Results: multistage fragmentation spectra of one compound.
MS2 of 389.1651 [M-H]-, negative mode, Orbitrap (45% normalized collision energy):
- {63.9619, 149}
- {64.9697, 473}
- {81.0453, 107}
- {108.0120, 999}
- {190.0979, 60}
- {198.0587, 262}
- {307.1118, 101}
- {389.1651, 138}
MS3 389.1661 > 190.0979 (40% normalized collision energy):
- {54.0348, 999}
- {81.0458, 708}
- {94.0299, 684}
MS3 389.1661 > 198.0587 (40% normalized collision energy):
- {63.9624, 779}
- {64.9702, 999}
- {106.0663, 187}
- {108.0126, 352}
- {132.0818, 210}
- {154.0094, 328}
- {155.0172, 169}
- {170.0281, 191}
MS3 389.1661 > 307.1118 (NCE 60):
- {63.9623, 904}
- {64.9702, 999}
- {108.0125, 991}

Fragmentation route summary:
C19H25N4O3S- -(C9H13NO2S)-> C10H12N3O-
C19H25N4O3S- -(C10H13N3O)-> C9H12NO2S-
C19H25N4O3S- -(C4H6N2)-> C15H19N2O3S-
Q: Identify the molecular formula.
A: C19H26N4O3S
Q: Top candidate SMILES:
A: CCNS(=O)(=O)c1ccc(C)c(C(=O)N2CCCCC2c2ccnn2C)c1
